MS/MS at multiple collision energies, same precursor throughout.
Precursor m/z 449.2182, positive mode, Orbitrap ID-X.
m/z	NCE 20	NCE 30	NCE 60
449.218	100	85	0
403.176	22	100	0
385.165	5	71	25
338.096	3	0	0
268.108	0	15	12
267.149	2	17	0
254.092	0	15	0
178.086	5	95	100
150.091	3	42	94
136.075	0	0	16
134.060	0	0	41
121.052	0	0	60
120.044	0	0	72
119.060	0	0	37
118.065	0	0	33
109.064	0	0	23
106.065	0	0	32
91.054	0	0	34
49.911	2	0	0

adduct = [M+H]+
fragments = 403.176 C23H23N4O3+, 385.165 C23H21N4O2+, 268.108 C15H14N3O2+, 254.092 C14H12N3O2+, 150.091 C9H12NO+, 136.075 C8H10NO+, 134.060 C8H8NO+, 120.044 C7H6NO+
formula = C25H28N4O4
smiles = c1(OC)ccccc1N1CCN(c2cc(=O)n(-c3ccc(C)cc3)nc2C(=O)OCC)CC1
